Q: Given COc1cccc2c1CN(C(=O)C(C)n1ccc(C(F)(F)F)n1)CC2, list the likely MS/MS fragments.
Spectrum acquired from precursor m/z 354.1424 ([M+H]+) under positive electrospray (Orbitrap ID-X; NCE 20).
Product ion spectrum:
147.0803  23
162.0912  91
163.0477  14
164.1069  17
174.0911  2
175.1119  3
190.1226  36
200.1069  28
218.1175  11
334.1365  3
336.1316  5
354.1420  100
